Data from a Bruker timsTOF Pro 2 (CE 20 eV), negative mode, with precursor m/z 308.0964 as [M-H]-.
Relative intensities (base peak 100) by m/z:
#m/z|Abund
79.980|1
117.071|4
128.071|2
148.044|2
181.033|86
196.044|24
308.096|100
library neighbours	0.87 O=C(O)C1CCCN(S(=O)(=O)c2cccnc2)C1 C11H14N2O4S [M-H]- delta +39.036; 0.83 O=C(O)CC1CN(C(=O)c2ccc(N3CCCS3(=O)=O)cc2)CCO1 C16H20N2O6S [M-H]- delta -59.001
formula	C15H19NO4S
smiles	O=C(O)C(CC1CC1)NS(=O)(=O)C1CC1c1ccccc1
